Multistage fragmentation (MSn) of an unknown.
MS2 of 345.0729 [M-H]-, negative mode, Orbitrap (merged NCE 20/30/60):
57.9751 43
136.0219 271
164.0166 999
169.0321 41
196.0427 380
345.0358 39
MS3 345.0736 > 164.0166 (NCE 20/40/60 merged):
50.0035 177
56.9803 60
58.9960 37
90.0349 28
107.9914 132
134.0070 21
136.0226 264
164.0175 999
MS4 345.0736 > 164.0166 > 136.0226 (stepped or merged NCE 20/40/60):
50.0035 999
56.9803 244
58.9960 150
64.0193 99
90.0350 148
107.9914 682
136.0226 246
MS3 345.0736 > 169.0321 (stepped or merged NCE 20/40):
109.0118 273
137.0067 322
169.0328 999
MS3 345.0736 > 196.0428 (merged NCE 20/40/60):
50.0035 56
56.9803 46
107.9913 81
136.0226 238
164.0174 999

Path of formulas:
C17H17N2O2S2- -(C9H11NOS)-> C8H6NOS- -(CO)-> C7H6NS-
C17H17N2O2S2- -(C9H8N2S)-> C8H9O2S-
C17H17N2O2S2- -(C8H7NS)-> C9H10NO2S-
Empirical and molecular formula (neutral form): C17H18N2O2S2
Identify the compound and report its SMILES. COC(=O)c1c(NC(=S)NCc2ccccc2)sc2c1CCC2
